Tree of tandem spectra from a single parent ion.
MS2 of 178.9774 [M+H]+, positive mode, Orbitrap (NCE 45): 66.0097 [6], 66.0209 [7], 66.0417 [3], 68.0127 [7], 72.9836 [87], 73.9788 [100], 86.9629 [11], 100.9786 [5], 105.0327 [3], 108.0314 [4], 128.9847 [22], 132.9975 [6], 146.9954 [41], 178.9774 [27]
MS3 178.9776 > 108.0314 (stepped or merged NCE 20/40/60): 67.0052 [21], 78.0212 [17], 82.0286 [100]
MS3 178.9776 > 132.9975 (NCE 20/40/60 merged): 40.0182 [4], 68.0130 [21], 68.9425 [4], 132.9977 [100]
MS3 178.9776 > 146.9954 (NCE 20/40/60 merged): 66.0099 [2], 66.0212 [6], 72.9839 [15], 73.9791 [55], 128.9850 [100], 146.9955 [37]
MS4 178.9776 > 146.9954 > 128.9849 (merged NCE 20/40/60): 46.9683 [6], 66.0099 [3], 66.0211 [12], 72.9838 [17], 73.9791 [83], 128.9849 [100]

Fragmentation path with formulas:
C5H5Cl2N2O+ -(Cl2H)-> C5H4N2O+
1. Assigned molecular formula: C5H4Cl2N2O
2. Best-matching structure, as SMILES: COc1cc(Cl)nnc1Cl
3. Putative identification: 3,6-dichloro-4-methoxypyridazine
